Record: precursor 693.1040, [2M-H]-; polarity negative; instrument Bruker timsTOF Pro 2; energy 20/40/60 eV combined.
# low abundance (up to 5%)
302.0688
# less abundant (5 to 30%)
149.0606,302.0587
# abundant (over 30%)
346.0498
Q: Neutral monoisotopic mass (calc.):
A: 347.0561
Q: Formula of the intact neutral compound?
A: C17H14ClNO5
Q: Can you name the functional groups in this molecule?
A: carboxylic acid; amide; benzene ring; aryl chloride
Q: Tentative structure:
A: O=C(Cc1ccc2c(c1)OCCO2)Nc1cc(Cl)cc(C(=O)O)c1
